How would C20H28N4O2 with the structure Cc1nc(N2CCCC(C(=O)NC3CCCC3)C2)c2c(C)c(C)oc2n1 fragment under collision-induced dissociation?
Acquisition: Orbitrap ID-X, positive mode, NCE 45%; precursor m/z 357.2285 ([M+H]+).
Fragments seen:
67.054 6 C5H7+
94.065 16 C6H8N+
112.075 26 C6H10NO+
178.097 7 C9H12N3O+
179.081 27
180.138 24 C11H18NO+
190.097 6 C10H12N3O+
244.144 37 C14H18N3O+
254.129 5 C15H16N3O+
271.155 40 C15H19N4O+
272.139 100 C15H18N3O2+
357.228 30 C20H29N4O2+
